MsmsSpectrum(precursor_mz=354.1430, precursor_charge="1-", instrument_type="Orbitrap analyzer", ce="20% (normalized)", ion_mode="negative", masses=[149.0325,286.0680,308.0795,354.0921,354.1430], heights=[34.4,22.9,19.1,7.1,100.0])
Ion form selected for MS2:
[M-H]-
Determine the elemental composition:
C17H20F3N3O2
Which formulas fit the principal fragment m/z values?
149.0325 C5H4F3N2-
Annotated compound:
N-(5-tert-butyl-2-methoxyphenyl)-1-methyl-3-(trifluoromethyl)-1H-pyrazole-5-carboxamide
Q: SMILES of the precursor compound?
FC(F)(F)c1cc(C(=O)Nc2cc(C(C)(C)C)ccc2OC)n(C)n1
